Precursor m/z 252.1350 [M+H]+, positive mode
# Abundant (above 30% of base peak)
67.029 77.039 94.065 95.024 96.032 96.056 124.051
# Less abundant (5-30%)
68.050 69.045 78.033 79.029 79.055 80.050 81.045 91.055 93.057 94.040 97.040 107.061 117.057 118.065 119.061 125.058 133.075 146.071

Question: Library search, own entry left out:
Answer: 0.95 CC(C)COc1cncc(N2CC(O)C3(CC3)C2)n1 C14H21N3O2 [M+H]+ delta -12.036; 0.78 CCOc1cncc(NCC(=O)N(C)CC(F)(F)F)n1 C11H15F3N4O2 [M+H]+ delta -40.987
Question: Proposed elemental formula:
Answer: C12H17N3O3
Question: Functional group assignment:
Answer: alcohol; pyrrolidine
Question: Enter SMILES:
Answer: OCCOc1cncc(N2CC(O)C3(CC3)C2)n1
Question: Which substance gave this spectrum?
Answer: 5-[6-(2-hydroxyethoxy)pyrazin-2-yl]-5-azaspiro[2.4]heptan-7-ol
Question: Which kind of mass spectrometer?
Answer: Bruker timsTOF Pro 2
Question: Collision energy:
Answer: 60 eV
Question: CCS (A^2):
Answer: 161.1
